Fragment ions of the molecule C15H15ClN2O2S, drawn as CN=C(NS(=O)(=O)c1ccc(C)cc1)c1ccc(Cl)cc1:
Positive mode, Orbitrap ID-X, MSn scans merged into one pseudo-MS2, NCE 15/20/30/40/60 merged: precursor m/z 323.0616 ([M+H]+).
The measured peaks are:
+++ (>30%): 65.0385, 91.0540, 119.0602, 155.0160, 323.0615
++ (5-30%): 109.0646, 152.0261
+ (<5%): 63.0228, 186.0583
